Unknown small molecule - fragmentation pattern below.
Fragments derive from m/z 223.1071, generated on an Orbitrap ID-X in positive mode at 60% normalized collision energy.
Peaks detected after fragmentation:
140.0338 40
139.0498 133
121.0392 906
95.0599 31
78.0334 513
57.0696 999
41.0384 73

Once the [M+H]+ adduct is accounted for, M = 223.1071 - 1.0073 = 222.0998 Da.
Even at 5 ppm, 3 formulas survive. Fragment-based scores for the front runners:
C6H15ClN6O +1.1 ppm, 45%
C9H16F2N2S -1.8 ppm, 42%
C11H14N2O3 -2.8 ppm, 100%
Formula C11H14N2O3 matches the most product ion signal (-2.8 ppm, 6 rings plus double bonds).
Observed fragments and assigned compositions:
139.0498 C6H7N2O2+, loss of C5H8O
121.0392 C6H5N2O+, loss of C5H10O2
95.0599 C5H7N2+, loss of C6H8O3
78.0334 C5H4N+, loss of C6H11NO3
57.0696 C4H9+, loss of C7H6N2O3; butyl cation
41.0384 C3H5+, loss of C8H10N2O3
Answer: C11H14N2O3, CC(C)(C)C(=O)Nc1ccncc1C(=O)O
